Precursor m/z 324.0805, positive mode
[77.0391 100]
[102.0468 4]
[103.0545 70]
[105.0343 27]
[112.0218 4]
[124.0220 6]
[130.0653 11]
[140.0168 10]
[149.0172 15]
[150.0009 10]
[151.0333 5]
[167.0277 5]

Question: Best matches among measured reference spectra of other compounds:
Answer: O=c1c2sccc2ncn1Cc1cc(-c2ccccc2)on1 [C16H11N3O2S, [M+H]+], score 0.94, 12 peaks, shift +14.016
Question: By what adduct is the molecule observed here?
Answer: [M+H]+
Question: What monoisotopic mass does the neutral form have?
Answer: 323.0728
Question: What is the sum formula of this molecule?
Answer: C17H13N3O2S
Question: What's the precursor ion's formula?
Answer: C17H14N3O2S+
Question: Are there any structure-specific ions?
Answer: 77.0391 = phenyl
Question: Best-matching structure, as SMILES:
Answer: Cc1csc2c(=O)n(Cc3cc(-c4ccccc4)on3)cnc12
Question: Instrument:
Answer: Bruker timsTOF Pro 2
Question: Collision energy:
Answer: 60 eV
Question: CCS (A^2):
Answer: 179.6
